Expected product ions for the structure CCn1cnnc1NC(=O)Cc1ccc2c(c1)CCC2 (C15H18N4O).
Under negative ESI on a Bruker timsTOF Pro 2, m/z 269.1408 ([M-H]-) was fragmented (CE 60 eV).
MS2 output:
m/z | intensidade
83.0365 | 1.00
109.0141 | 0.07
127.0558 | 0.03
155.0494 | 0.14
157.0657 | 0.22
